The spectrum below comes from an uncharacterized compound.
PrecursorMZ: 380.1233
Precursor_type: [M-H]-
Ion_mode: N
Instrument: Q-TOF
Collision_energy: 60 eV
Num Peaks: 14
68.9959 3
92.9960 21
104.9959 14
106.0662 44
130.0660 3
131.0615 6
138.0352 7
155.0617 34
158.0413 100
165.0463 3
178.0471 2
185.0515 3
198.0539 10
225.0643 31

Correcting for [M-H]-, the parent compound comes out at 380.1233 + 1.0073 = 381.1306 Da.
Against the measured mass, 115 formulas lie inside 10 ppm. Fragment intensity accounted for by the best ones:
C13H16FN9O4 -0.9 ppm, 99%
C18H18F3N3O3 +1.4 ppm, 100%
C14H20N7O4P -2.3 ppm, 99%
C15H20ClN7O3 -2.7 ppm, 98%
Assigning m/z 68.9959 as CF3- works for C18H18F3N3O3; the same peak has no subformula in C13H16FN9O4.
Fragments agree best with C18H18F3N3O3, which has 10 rings plus double bonds and a +1.4 ppm error.
The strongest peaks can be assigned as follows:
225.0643 C11H8F3N2-, loss of C7H9NO3
185.0515 C11H6FN2-, loss of C7H11F2NO3
165.0463 C11H5N2-, loss of C7H12F3NO3
155.0617 C10H7N2-, loss of C8H10F3NO3
138.0352 C10H4N-, loss of C8H13F3N2O3
68.9959 CF3-, loss of C17H17N3O3
Product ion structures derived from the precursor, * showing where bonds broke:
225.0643 *c1cnn(-c2ccccc2C)c1C(F)(F)F
155.0617 *c1cnn(-c2ccccc2C)c1*
68.9959 *C(F)(F)F
Identified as n1(-c2ccccc2C)ncc(C(=O)N2CCC(C)(C(=O)O)C2)c1C(F)(F)F (molecular formula C18H18F3N3O3).
